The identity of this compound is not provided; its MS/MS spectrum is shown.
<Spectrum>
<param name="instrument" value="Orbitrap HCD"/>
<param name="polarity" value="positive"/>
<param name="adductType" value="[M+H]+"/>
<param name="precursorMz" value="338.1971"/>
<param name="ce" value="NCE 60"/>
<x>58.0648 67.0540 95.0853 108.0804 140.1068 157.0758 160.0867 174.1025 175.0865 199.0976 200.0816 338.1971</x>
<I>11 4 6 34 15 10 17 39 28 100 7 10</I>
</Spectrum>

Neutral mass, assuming [M+H]+: 338.1971 - 1.0073 = 337.1898 Da.
Formula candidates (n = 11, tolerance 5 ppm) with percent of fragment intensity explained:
C15H28FNO6 -0.7 ppm, 51%
C19H23N5O -1.3 ppm, 100%
C16H24FN5O2 -4.7 ppm, 61%
Scoring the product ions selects C19H23N5O (mass error -1.3 ppm, RDBE 11).
Diagnostic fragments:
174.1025 C10H12N3+, loss of C9H12N2O
160.0867 C9H10N3+, loss of C10H14N2O
157.0758 C10H9N2+, loss of C9H15N3O
Conclusion: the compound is Cc1nc(Nc2nc(=O)cc(CCC(C)C)[nH]2)nc2c(C)cccc12, formula C19H23N5O.
